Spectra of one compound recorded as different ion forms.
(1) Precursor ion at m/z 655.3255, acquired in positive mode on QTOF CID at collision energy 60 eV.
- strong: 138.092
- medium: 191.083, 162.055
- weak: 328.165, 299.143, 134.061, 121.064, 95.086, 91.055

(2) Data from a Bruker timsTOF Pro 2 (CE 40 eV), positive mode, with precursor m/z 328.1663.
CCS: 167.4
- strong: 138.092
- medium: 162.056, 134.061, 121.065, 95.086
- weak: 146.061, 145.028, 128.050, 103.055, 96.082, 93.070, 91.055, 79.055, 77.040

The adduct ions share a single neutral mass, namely 327.1591 from 655.3255 as [2M+H]+, 327.1590 from 328.1663 as [M+H]+.
Formula	C18H21N3O3
Fragments	from the [2M+H]+ precursor, 191.083 C10H11N2O2+, 162.055 C9H8NO2+, 138.092 C8H12NO+
Smiles	O=C1CC2(NC(=O)C3CNC(=O)c4ccccc43)CCCCC2N1
Name	rac-N-[(3aR,7aS)-2-oxo-octahydro-1H-indol-3a-yl]-1-oxo-1,2,3,4-tetrahydroisoquinoline-4-carboxamide
